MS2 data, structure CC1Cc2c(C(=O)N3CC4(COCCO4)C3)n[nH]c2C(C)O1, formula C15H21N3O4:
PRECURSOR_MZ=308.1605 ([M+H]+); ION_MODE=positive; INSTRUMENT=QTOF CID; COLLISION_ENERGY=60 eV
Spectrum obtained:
67.0183:3 [C4H3O+]; 77.0395:11 [C6H5+]
80.0500:7 [C5H6N+]; 135.0561:100 [C7H7N2O+]
179.0827:11 [C9H11N2O2+]
Collision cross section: 173.1
